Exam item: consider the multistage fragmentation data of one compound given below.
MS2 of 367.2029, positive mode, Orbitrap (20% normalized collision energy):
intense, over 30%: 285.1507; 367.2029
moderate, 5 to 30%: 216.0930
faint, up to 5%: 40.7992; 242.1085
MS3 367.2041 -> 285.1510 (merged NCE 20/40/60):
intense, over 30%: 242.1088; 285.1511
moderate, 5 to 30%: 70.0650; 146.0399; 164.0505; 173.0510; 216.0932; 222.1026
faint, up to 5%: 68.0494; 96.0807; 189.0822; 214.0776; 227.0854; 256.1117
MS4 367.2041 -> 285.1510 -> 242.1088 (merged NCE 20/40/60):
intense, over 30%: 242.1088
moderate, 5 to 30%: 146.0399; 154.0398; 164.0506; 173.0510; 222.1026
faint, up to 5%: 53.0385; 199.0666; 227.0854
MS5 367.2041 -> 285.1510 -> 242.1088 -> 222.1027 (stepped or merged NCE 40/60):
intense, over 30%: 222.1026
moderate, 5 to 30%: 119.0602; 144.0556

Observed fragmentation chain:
C20H24FN6+ -(C4H6N2)-> C16H18FN4+ -(C2H5N)-> C14H13FN3+ -(FH)-> C14H12N3+
- Note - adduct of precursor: [M+H]+
- MolecularFormula: C20H23FN6
- Which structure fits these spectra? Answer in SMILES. Cc1cnn(CCN2CCN(c3ncnc(-c4ccccc4)c3F)CC2)c1
- What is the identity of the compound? 5-fluoro-4-{4-[2-(4-methyl-1H-pyrazol-1-yl)ethyl]piperazin-1-yl}-6-phenylpyrimidine
